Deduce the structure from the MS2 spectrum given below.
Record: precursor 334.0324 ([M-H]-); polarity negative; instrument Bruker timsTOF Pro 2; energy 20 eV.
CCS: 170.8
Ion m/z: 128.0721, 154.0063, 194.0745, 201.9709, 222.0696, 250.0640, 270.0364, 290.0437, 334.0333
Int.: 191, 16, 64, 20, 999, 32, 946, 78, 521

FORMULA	C13H15ClFNO4S
GROUPS	carboxylic acid; sulfonamide; benzene ring; piperidine; aryl fluoride; aryl chloride
SMILES	O=C(O)C1CCCN(S(=O)(=O)Cc2c(F)cccc2Cl)C1
NAME	(3R)-1-[(2-chloro-6-fluorophenyl)methanesulfonyl]piperidine-3-carboxylic acid
